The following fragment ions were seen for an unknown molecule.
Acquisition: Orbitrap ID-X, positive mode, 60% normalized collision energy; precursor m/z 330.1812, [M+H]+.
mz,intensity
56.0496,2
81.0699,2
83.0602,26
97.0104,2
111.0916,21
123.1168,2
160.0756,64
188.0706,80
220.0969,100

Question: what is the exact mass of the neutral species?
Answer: 329.1739
Question: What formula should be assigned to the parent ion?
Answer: C18H24N3O3+
Question: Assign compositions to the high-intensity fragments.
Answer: 220.0969 C12H14NO3+; 188.0706 C11H10NO2+; 160.0756 C10H10NO+; 111.0916 C6H11N2+; 83.0602 C4H7N2+
Question: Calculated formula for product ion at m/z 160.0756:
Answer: C10H10NO+
Question: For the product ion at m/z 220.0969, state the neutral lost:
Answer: C6H10N2
Question: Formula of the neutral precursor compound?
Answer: C18H23N3O3
Question: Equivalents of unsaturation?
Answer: 9
Question: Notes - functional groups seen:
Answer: ester, ketone, methoxy, pyrazole
Question: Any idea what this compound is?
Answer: methyl 4-(1-ethyl-3-methyl-1H-pyrazol-4-yl)-2-methyl-5-oxo-1,4,5,6,7,8-hexahydro-3-quinolinecarboxylate
Question: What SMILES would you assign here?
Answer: CCn1cc(C2C(C(=O)OC)=C(C)NC3=C2C(=O)CCC3)c(C)n1
